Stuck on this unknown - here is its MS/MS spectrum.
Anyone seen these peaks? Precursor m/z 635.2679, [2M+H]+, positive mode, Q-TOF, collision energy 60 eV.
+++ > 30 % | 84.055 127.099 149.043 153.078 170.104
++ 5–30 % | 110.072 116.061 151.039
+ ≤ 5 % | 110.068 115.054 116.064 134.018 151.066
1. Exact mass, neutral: 317.1310
2. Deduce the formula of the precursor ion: C30H39N10O2S2+
3. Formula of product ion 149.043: C9H9S+
4. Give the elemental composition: C15H19N5OS
5. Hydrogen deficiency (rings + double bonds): 9
6. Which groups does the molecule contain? urea, thioether, benzene ring
7. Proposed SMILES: CC(NC(=O)NC1CCSc2ccccc21)c1nncn1C
